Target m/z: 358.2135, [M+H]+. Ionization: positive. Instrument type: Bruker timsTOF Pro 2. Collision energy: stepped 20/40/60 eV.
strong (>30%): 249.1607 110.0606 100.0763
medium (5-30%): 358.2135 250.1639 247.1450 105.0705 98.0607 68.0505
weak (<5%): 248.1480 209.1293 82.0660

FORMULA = C20H27N3O3
SMILES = Cc1cccc(CNC(=O)CN2CCC(OCc3c(C)noc3C)C2)c1
NAME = 2-{3-[(3,5-dimethyl-1,2-oxazol-4-yl)methoxy]pyrrolidin-1-yl}-N-[(3-methylphenyl)methyl]acetamide
